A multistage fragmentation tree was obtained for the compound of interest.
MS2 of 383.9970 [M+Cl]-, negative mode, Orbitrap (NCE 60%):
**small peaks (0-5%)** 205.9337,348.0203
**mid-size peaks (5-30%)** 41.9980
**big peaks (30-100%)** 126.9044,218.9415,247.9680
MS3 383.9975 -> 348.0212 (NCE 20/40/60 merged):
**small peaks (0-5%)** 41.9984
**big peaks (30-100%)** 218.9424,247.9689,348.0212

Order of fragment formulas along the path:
C11H16ClIN3O2- -(ClH)-> C11H15IN3O2-
Formula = C11H16IN3O2
Smiles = CC(C)(C)OC(=O)N1CCc2nc(I)[nH]c2C1
